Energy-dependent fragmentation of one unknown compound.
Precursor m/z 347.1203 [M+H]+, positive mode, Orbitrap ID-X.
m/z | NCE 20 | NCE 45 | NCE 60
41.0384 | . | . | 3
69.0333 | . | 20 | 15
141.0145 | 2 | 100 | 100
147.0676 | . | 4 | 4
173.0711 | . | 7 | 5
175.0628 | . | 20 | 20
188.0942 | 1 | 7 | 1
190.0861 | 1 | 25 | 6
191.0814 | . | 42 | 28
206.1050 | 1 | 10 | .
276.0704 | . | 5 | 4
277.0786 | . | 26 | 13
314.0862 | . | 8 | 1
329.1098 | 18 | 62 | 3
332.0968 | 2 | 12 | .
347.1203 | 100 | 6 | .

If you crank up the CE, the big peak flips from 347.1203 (C18H17F2N2O3+) to 141.0145 (C7H3F2O+).
Annotate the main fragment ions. 332.0968 C17H14F2N2O3+, 329.1098 C18H15F2N2O2+, 277.0786 C14H11F2N2O2+, 191.0814 C10H11N2O2+, 190.0861 C11H12NO2+, 175.0628 C10H9NO2+, 141.0145 C7H3F2O+, 69.0333 C4H5O+
Which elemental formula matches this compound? C18H16F2N2O3
Suggested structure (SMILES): COc1ccc(NC(=O)c2c(F)cccc2F)cc1N1CCCC1=O
Q: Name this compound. 2,6-difluoro-N-[4-methoxy-3-(2-oxopyrrolidin-1-yl)phenyl]benzamide
